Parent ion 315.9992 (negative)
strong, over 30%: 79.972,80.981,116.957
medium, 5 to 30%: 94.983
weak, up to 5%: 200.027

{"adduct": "[M-H]-", "candidate_formulas": "C11H12ClN3O2S2 (+1.7 ppm), C8H4F5N3O5 (-2.0 ppm), C6H7ClF3N7OS (-2.7 ppm), C12H4F5N3S (+5.9 ppm); 75 CHNOPSFCl formulas within 10 ppm", "formula": "C11H12ClN3O2S2", "name": "5-chloro-N-[6-(dimethylamino)pyridin-3-yl]thiophene-2-sulfonamide", "smiles": "CN(C)c1ccc(NS(=O)(=O)c2ccc(Cl)s2)cn1", "instrument": "Bruker timsTOF Pro 2", "collision_energy": "60 eV", "ccs": "168.9"}
